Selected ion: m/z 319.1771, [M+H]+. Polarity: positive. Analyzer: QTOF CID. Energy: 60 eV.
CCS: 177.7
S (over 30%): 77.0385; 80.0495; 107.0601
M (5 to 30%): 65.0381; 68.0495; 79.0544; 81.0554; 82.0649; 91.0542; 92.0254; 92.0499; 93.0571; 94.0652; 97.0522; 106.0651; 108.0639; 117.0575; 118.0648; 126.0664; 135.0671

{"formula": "C16H22N4O3", "groups": "methoxy; tertiary amine; benzene ring; pyrrolidine", "smiles": "COc1cccc(OCCN2CC(OC)C(c3c[nH]nn3)C2)c1"}
